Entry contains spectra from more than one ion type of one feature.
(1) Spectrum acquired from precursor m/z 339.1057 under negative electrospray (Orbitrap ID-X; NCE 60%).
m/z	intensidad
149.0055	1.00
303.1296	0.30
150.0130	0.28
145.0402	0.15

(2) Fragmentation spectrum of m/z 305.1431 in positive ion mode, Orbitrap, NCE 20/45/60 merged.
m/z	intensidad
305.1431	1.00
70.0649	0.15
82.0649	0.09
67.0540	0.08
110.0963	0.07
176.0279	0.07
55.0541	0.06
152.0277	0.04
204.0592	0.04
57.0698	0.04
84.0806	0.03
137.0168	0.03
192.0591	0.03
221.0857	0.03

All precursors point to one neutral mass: 304.1363 from 339.1057 as [M+Cl]-; 304.1358 from 305.1431 as [M+H]+.
Chemical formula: C15H20N4OS. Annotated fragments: from the [M+H]+ precursor, 176.0279 C8H6N3S+, 110.0963 C7H12N+, 82.0649 C5H8N+, 70.0649 C4H8N+, 67.0540 C5H7+. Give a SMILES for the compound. c1nccc2sc(NC3CCN(C4CCOCC4)C3)nc12. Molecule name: 1-(oxan-4-yl)-N-{[1,3]thiazolo[4,5-c]pyridin-2-yl}pyrrolidin-3-amine.
